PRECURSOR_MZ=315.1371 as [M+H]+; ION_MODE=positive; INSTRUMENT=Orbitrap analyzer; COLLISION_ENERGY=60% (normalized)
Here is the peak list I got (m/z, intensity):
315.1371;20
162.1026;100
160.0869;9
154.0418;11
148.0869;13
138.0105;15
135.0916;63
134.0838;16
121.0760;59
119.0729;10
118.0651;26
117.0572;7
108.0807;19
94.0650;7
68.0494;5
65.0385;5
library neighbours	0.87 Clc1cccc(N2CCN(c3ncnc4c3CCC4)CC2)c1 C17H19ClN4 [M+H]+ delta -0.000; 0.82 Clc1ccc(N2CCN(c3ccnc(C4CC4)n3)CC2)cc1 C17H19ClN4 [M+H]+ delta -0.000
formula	C17H19ClN4
fragments	162.1026 C9H12N3+, 138.0105 C7H5ClN+, 134.0838 C8H10N2+, 121.0760 C7H9N2+, 118.0651 C8H8N+
smiles	Clc1ccccc1N1CCN(c2cc(C3CC3)ncn2)CC1
